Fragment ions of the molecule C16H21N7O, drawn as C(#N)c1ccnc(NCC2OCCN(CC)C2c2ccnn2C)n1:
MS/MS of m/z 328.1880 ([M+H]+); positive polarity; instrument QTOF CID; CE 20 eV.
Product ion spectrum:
72.082 98 / 100.076 120 / 125.071 393 / 126.092 70 / 133.051 67 / 196.145 999 / 208.145 317 / 232.120 97 / 239.104 36 / 257.115 242 / 283.131 152 / 328.189 179
